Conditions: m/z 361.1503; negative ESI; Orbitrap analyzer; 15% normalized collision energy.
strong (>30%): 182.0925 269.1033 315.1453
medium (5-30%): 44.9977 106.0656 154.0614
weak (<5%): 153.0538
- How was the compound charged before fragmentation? [M+HCOO]-
- Exact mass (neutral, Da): 316.1535
- Can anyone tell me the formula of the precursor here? C17H21N4O5-
- Assign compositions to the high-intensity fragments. 315.1453 C16H19N4O3-; 269.1033 C14H13N4O2-; 182.0925 C8H12N3O2-; 154.0614 C6H8N3O2-; 106.0656 C7H8N-
- formula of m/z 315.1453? C16H19N4O3-
- Name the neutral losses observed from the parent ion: CH2O2 (formic acid from the adduct) to 315.1453
- Determine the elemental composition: C16H20N4O3
- Unsaturation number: 9
- Which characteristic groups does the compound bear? urea, benzene ring, pyrimidine
- Please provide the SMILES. CCOc1ncc(NC(=O)Nc2ccccc2C)c(OCC)n1
